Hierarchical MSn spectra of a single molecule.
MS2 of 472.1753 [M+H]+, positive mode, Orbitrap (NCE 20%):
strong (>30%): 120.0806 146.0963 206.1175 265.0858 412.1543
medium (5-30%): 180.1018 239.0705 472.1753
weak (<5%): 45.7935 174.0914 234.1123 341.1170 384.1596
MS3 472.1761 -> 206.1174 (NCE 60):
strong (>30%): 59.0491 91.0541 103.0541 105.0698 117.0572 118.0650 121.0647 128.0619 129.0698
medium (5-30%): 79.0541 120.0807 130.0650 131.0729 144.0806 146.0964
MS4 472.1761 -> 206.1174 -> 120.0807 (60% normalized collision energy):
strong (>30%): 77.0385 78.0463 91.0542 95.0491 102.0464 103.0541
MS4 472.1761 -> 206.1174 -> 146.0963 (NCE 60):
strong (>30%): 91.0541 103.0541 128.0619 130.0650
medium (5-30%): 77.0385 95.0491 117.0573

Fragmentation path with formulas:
C28H26NO6+ -(C16H10O4)-> C12H16NO2+ -(C4H6O2)-> C8H10N+
C28H26NO6+ -(C16H10O4)-> C12H16NO2+ -(C2H4O2)-> C10H12N+
- Formula: C28H25NO6
- Annotated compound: EiM07-19709
- Deduced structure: COC(=O)C(Cc1ccccc1)NC(=O)C(C)Oc1ccc2c(-c3ccccc3)cc(=O)oc2c1
